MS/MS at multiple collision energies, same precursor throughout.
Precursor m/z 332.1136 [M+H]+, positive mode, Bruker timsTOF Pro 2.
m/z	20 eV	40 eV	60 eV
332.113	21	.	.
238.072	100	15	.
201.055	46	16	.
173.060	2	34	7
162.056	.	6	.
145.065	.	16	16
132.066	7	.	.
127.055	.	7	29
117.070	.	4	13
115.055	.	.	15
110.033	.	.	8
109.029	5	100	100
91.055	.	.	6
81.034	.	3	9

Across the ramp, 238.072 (C11H12NO5+) is the base peak at the low end and 109.029 (C6H5O2+) at the high end.
fragments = 238.072 C11H12NO5+; 201.055 C12H9O3+; 173.060 C11H9O2+; 145.065 C10H9O+; 127.055 C10H7+; 109.029 C6H5O2+
formula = C17H17NO6
smiles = O=C(O)C1CN(C(=O)c2occc2COc2ccccc2)CCO1
name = 4-[3-(phenoxymethyl)furan-2-carbonyl]morpholine-2-carboxylic acid
